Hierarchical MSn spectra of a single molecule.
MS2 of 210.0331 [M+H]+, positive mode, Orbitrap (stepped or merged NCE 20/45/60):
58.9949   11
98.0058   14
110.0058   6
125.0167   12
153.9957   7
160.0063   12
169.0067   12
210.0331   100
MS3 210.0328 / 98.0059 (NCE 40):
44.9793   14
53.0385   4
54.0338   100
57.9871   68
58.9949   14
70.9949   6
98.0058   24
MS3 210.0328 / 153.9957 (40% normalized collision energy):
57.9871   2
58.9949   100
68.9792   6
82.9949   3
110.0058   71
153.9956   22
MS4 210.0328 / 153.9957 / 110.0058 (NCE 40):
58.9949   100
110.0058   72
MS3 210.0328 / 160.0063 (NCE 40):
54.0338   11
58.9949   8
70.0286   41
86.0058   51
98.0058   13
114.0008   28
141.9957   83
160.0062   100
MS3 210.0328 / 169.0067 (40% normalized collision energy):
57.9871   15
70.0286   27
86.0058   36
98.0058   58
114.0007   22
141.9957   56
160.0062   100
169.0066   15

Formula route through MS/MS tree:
C8H8N3O2S+, minus C2H4N2 gives C6H4NO2S+, minus CO2 gives C5H4NS+
C8H8N3O2S+, minus C2H3N gives C6H5N2O2S+
formula: C8H7N3O2S
smiles: Cn1cc(-c2ncc(C(=O)O)s2)cn1
